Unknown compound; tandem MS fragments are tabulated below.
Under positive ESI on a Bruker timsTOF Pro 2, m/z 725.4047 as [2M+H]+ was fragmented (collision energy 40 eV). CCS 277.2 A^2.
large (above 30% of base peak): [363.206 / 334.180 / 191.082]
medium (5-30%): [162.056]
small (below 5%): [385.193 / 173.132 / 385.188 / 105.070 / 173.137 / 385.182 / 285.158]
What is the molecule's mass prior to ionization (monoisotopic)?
362.1994
Report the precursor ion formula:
C46H53N4O4+
Fragmentation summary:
363.206 C23H27N2O2+; 334.180 C22H24NO2+; 191.082 C10H11N2O2+; 173.132 C13H17+; 162.056 C9H8NO2+
Which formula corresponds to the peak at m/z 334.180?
C22H24NO2+
Identify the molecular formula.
C23H26N2O2
Functional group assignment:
amide, lactam, benzene ring
Structure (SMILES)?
CC1(c2ccccc2)CCC(NC(=O)C2CNC(=O)c3ccccc32)CC1
Identify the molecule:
N-(4-methyl-4-phenylcyclohexyl)-1-oxo-1,2,3,4-tetrahydroisoquinoline-4-carboxamide
